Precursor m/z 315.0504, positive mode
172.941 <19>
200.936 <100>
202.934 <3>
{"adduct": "[M+H]+", "formula": "C13H16BrFN2O", "rdbe": "6", "smiles": "CC1CC(N)CCN1C(=O)c1cc(F)ccc1Br", "name": "1-(2-bromo-5-fluorobenzoyl)-2-methylpiperidin-4-amine", "instrument": "Bruker timsTOF Pro 2", "collision_energy": "40 eV", "ccs": "156.9"}
